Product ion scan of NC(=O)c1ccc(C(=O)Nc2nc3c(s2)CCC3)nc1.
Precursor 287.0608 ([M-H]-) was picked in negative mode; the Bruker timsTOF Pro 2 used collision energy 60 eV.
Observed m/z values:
**large** 137.0184 [C6H5N2S-]	138.0258 [C6H6N2S-]
**medium** 104.0370 [C6H4N2-]
**small** 110.0068 [C5H4NS-]
